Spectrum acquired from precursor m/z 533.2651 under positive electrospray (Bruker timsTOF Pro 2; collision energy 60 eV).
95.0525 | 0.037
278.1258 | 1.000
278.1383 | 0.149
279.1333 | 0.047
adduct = [2M+Na]+
formula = C15H17N3O
